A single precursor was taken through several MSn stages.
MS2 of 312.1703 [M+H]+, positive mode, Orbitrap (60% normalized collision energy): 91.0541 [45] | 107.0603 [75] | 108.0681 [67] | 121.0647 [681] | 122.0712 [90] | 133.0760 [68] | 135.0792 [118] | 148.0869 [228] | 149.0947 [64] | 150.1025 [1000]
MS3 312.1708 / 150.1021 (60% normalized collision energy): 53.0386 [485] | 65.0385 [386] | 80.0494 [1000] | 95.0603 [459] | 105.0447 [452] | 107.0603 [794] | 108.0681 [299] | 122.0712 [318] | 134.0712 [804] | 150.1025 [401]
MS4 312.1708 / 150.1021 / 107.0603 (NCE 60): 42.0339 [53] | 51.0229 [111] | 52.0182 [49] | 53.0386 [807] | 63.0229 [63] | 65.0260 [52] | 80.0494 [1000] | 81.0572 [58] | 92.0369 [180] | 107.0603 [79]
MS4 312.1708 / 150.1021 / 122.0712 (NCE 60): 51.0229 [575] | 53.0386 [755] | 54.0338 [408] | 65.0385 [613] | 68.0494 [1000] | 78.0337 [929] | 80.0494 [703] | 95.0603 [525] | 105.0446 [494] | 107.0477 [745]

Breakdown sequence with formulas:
C18H22N3O2+, minus C10H10O2 gives C8H12N3+, minus C2H5N gives C6H7N2+
C18H22N3O2+, minus C10H10O2 gives C8H12N3+, minus C2H4 gives C6H8N3+
Formula: C18H21N3O2. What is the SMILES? COc1ccc(CCC(=O)N2CCNc3ncc(C)cc32)cc1.
